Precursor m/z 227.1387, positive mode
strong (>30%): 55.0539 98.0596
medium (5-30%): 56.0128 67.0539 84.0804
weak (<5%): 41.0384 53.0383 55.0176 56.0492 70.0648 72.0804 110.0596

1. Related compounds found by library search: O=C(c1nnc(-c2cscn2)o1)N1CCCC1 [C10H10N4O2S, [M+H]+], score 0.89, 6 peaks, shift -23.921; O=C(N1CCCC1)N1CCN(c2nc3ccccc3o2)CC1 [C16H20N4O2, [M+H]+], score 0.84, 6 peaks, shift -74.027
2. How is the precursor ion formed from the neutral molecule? [M+H]+
3. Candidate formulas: C9H20F2N2S (-0.5 ppm), C11H18N2O3 (-1.4 ppm), C6H19ClN6O (+2.4 ppm)
4. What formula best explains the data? C11H18N2O3
5. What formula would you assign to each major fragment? 98.0596 C5H8NO+; 84.0804 C5H10N+; 70.0648 C4H8N+; 67.0539 C5H7+; 56.0492 C3H6N+; 56.0128 C2H2NO+; 55.0539 C4H7+; 55.0176 C3H3O+
6. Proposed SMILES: O=C(O)C1CCN(C(=O)N2CCCC2)CC1
7. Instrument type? Orbitrap ID-X
8. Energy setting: 60% (normalized)
